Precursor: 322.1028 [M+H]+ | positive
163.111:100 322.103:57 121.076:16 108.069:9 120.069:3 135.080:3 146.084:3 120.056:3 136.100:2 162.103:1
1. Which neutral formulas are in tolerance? C15H16FN3O2S (+2.5 ppm), C9H16ClF4N5O (-7.6 ppm), C11H20Cl2F3N3 (-9.7 ppm); 63 CHNOPSFCl formulas within 10 ppm
2. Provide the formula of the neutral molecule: C15H16FN3O2S
3. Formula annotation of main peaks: 121.076 C7H9N2+, 108.069 C6H8N2+
4. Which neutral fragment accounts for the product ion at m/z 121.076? C8H8FNO2S
5. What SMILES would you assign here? O=S(=O)(Nc1cccnc1N1CCCC1)c1cccc(F)c1
6. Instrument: Bruker timsTOF Pro 2
7. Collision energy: 20 eV
8. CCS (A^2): 168.6
